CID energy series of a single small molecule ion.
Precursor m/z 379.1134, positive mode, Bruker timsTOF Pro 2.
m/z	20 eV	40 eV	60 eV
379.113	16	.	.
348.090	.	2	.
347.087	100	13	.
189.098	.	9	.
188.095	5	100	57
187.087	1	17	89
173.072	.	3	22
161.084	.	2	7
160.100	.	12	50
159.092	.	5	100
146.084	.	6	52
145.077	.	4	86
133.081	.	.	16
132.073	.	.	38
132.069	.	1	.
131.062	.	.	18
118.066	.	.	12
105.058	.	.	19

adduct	[M+H]+
fragments	347.087 C17H16FN2O3S+, 188.095 C11H12N2O+, 160.100 C10H12N2+
formula	C18H19FN2O4S
smiles	COCCN1C(=O)CCc2cc(NS(=O)(=O)c3ccccc3F)ccc21
